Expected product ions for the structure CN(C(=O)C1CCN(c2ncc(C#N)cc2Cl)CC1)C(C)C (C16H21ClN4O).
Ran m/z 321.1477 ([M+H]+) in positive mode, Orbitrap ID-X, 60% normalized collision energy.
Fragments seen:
55.054 60 C4H7+
58.029 81 C2H4NO+
67.054 84 C5H7+
69.070 40 C5H9+
74.096 81 C4H12N+
93.057 34 C6H7N+
95.049 30 C6H7O+
126.091 60 C7H12NO+
154.017 30 C6H5ClN3+
155.001 52
156.056 29 C9H6N3+
166.017 999 C7H5ClN3+
192.033 228 C9H7ClN3+
218.049 20 C11H9ClN3+
220.064 34 C11H11ClN3+
